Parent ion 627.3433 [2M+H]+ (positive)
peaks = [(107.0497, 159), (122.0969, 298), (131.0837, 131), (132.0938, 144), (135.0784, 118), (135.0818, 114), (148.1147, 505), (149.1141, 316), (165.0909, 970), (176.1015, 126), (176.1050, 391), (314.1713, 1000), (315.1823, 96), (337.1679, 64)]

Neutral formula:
C19H23NO3
Major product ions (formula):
165.0909 C10H13O2+, 148.1147 C10H14N+, 135.0818 C9H11O+, 122.0969 C8H12N+, 107.0497 C7H7O+
Elucidated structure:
c1ccc(CCNC(=O)C(C)Oc2ccc(C)cc2OC)cc1
Identify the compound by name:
2-(2-methoxy-4-methylphenoxy)-N-(2-phenylethyl)propanamide
Which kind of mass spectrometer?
Bruker timsTOF Pro 2
Energy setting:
40 eV
Collision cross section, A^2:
250.4
